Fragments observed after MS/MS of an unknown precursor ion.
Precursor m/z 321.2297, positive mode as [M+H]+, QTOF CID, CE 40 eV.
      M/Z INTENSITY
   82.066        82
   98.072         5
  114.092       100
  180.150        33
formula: C17H28N4O2
smiles: COC1CC(C(=O)Nc2cc(C3CCCCC3)nn2C)N(C)C1
